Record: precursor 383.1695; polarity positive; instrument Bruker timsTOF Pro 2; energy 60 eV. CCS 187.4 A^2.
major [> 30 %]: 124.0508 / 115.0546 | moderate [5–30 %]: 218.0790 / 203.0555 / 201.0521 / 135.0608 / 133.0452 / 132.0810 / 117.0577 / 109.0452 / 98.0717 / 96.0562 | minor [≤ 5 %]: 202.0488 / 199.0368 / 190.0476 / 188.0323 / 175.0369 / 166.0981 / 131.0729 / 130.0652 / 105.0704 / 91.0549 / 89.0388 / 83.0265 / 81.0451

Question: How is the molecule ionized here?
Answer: [M+H]+
Question: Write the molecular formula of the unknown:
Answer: C18H21F3N4O2
Question: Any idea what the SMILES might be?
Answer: Cc1cc(NC(=O)NC2(c3cccc(OC(F)(F)F)c3)CC2)nn1C(C)C
